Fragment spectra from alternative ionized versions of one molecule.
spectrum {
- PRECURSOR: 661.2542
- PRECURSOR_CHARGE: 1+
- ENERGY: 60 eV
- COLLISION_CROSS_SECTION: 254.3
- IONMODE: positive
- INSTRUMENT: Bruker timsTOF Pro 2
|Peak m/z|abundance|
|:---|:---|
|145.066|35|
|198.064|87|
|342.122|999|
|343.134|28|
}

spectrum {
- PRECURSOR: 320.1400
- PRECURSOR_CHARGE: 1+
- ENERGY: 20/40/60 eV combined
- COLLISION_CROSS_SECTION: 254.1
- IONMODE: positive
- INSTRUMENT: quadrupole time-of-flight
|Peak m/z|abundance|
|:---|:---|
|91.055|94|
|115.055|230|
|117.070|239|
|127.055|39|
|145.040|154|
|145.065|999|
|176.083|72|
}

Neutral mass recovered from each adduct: 319.1325 from 661.2542 as [2M+Na]+, 319.1327 from 320.1400 as [M+H]+.
1. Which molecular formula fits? C19H17N3O2
2. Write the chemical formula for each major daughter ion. from the [2M+Na]+ precursor, 342.122 C19H17N3NaO2+, 198.064 C9H9N3NaO+, 145.066 C10H9O+
3. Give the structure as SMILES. CC(c1cc2ccccc2o1)N(C)C(=O)c1n[nH]c2ccccc12
